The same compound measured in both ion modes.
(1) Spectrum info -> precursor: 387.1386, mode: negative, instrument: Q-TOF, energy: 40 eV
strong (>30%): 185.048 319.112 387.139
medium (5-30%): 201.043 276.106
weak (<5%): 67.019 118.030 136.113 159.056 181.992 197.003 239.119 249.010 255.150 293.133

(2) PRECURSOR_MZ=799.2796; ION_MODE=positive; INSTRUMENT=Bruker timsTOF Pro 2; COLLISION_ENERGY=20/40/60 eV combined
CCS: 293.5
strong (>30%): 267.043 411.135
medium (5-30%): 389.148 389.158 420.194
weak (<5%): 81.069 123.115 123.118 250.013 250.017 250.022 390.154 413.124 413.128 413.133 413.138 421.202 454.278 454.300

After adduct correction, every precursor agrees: 388.1459 from 387.1386 as [M-H]-, 388.1452 from 799.2796 as [2M+Na]+.
From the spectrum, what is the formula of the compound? C20H24N2O4S
MS2 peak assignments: from the [M-H]- precursor, 319.112 C16H19N2O3S-, 293.133 C15H21N2O2S-, 276.106 C15H18NO2S-, 185.048 C11H7NO2-, 181.992 C7H4NO3S-
Proposed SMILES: CC(NS(=O)(=O)c1ccc(NC(=O)c2ccco2)cc1)C1CC2CCC1C2
